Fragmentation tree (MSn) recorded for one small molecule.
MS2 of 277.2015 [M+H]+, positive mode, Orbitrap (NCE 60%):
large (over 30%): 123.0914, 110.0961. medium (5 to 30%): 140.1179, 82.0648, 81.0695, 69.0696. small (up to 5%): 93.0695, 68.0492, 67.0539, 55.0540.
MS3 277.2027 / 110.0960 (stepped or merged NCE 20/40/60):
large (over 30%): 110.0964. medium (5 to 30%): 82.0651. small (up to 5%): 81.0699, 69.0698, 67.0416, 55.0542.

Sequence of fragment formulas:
C15H25N4O+, minus C8H13N3O gives C7H12N+
Identify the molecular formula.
C15H24N4O
Give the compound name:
rac-(3aR,6aS)-N-[2-(1,5-dimethyl-1H-pyrazol-3-yl)ethyl]-octahydrocyclopenta[b]pyrrole-3a-carboxamide
Structure, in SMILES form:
Cc1cc(CCNC(=O)C23CCCC2NCC3)nn1C
